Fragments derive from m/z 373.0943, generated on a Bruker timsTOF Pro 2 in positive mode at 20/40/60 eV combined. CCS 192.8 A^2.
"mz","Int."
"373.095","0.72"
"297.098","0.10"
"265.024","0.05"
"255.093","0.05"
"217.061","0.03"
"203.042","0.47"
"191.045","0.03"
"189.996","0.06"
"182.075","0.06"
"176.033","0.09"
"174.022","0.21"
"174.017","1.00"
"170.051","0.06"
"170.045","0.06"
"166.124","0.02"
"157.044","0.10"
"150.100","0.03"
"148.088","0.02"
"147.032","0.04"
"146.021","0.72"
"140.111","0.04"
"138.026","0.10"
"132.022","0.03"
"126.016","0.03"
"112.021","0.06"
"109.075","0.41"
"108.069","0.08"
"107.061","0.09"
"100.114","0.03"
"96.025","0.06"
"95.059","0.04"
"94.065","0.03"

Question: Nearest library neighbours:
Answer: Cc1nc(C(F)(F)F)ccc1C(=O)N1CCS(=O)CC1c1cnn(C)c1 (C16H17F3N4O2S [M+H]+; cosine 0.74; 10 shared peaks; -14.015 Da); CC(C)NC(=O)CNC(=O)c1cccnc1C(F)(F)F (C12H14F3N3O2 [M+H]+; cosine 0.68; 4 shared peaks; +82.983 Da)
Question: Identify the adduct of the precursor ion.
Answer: [M+H]+
Question: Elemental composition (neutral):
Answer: C15H15F3N4O2S
Question: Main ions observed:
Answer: 297.098 C13H15F2N4S+; 203.042 C8H6F3N2O+; 189.996 C9H4NO2S+; 182.075 C8H12N3S+; 174.017 C7H3F3NO+; 146.021 C6H3F3N+; 109.075 C6H9N2+; 107.061 C6H7N2+
Question: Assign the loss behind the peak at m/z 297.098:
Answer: C2HFO2
Question: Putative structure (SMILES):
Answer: FC(F)(F)c1ccc(C(=O)N2CCS(=O)CC2c2cnn(C)c2)cn1
Question: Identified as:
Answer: 3-(1-methyl-1H-pyrazol-4-yl)-4-[6-(trifluoromethyl)pyridine-3-carbonyl]-1lambda4-thiomorpholin-1-one
